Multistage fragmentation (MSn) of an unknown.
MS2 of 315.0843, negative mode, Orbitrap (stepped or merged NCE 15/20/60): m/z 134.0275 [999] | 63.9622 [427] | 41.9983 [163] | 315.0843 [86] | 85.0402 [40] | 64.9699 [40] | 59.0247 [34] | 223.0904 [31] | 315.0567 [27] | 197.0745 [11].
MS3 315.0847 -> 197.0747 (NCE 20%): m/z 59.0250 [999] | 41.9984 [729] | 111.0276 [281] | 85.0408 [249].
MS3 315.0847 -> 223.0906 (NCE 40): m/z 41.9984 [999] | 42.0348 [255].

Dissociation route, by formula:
C13H19N2O3S2- -(C4H6O2S)-> C9H13N2OS-
C13H19N2O3S2- -(C2H4O2S)-> C11H15N2OS-
1. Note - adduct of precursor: [M-H]-
2. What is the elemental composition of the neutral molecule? C13H20N2O3S2
3. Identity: N-[1-(5-methylthiophen-2-yl)propan-2-yl]-1,1-dioxo-1lambda6-thiomorpholine-4-carboxamide
4. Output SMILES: Cc1ccc(CC(C)NC(=O)N2CCS(=O)(=O)CC2)s1
